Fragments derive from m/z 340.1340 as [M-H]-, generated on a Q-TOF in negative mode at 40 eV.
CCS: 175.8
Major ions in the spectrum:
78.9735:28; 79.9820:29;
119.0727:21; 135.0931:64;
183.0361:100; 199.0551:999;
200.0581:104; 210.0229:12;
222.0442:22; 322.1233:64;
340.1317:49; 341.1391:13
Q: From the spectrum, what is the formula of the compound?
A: C15H23N3O4S
Q: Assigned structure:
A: Cc1cc(S(N)(=O)=O)cc(NC(=O)CN2CCC(O)CC2)c1C
Q: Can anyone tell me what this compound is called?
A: N-(2,3-dimethyl-5-sulfamoylphenyl)-2-(4-hydroxypiperidin-1-yl)acetamide
